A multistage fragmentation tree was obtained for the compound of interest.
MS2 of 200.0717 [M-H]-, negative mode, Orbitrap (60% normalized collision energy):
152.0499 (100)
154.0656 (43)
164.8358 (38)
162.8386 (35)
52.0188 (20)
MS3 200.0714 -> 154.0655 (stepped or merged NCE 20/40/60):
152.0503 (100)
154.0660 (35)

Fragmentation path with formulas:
C12H10NO2- -(CH2O2)-> C11H8N-
formula	C12H11NO2
smiles	N#CC1(C(=O)O)CCc2ccccc2C1
name	2-cyano-1,2,3,4-tetrahydronaphthalene-2-carboxylic acid
